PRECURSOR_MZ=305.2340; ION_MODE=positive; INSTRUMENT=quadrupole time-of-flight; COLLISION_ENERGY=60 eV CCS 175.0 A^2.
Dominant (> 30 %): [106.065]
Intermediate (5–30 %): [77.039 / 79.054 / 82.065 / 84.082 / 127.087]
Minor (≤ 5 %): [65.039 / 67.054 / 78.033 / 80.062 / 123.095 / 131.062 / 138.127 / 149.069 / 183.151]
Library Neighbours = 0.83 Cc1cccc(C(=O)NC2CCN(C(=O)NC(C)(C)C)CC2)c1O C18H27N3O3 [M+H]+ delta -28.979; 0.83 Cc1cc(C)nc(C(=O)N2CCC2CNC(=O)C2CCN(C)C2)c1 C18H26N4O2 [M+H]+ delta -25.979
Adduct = [M+H]+
Formula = C17H28N4O
Name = 3-{[1-(2-methylpropyl)pyrrolidin-3-yl]methyl}-1-[(3-methylpyridin-2-yl)methyl]urea
Smiles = Cc1cccnc1CNC(=O)NCC1CCN(CC(C)C)C1
